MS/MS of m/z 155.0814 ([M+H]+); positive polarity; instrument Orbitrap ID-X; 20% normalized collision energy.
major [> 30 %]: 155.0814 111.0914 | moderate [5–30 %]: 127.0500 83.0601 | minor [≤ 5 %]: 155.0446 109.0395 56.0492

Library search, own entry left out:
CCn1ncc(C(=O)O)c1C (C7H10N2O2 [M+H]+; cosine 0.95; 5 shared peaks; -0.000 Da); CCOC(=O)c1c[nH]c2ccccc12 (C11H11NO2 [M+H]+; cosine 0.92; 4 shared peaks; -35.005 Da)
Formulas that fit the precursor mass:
C7H10N2O2 (-0.7 ppm)
Anyone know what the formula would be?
C7H10N2O2
Best-matching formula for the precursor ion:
C7H11N2O2+
Losses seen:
C2H4 (ethylene) to 127.0500, CO2 (carbon dioxide) to 111.0914
Annotated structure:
CCn1cc(C(=O)O)c(C)n1
